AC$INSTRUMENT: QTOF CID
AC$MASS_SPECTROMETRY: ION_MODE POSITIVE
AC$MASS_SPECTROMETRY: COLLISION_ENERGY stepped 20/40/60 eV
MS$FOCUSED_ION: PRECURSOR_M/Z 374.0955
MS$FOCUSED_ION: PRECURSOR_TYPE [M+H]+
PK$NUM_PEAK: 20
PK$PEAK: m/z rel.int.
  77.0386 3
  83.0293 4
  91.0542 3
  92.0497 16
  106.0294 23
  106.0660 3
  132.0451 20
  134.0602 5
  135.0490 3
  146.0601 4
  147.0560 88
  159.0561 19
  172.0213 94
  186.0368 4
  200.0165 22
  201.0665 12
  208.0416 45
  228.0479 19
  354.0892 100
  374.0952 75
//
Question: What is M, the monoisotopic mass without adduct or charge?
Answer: 373.0874
Question: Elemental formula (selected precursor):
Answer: C18H14F2N3O4+
Question: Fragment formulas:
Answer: 354.0892 C18H13FN3O4+, 228.0479 C10H8F2NO3+, 200.0165 C8H4F2NO3+, 172.0213 C7H4F2NO2+, 92.0497 C6H6N+
Question: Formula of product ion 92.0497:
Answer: C6H6N+
Question: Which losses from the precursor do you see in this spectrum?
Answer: FH (hydrogen fluoride) to 354.0892
Question: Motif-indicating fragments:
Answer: 77.0386 = phenyl
Question: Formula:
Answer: C18H13F2N3O4
Question: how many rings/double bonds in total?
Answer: 13
Question: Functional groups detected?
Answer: amide, benzene ring
Question: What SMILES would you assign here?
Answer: O=C(CCn1ncc(=O)c2ccccc21)Nc1ccc2c(c1)OC(F)(F)O2
Question: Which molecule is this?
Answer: N-(2,2-difluoro-1,3-dioxaindan-5-yl)-3-(4-oxo-1,4-dihydrocinnolin-1-yl)propanamide
